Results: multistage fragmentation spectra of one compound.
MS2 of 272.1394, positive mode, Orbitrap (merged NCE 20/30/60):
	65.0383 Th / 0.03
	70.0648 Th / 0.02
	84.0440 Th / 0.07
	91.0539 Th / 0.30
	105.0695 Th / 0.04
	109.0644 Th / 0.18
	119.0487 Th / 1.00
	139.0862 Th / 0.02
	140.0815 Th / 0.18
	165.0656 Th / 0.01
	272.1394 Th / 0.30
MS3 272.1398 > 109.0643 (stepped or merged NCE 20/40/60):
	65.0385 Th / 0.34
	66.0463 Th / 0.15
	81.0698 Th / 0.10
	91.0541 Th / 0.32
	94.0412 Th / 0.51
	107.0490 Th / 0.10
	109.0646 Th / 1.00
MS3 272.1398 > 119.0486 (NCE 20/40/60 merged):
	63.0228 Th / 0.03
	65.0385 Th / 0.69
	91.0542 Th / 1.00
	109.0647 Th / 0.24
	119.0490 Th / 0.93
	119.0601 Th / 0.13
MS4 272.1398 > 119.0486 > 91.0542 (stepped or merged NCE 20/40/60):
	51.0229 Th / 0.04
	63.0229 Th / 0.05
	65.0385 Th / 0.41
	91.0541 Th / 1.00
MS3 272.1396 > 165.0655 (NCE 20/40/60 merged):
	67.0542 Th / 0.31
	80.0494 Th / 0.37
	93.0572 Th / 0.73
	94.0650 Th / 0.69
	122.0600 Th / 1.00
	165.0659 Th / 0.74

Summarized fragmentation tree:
C15H18N3O2+ -(C7H11N3O)-> C8H7O+ -(CO)-> C7H7+
C15H18N3O2+ -(C7H9N)-> C8H9N2O2+
Precursor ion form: [M+H]+. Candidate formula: C15H17N3O2. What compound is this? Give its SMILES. Cc1ccc(C(=O)N2CCC(c3cc(O)[nH]n3)C2)cc1.
